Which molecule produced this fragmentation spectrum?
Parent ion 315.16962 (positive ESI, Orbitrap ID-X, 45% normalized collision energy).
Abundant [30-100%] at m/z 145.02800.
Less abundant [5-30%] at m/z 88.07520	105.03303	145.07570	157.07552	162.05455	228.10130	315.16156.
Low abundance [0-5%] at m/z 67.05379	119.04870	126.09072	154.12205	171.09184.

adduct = [M+H]+
formula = C18H22N2O3
smiles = Cc1ccc(C(CNC(=O)c2ccco2)N2CCOCC2)cc1
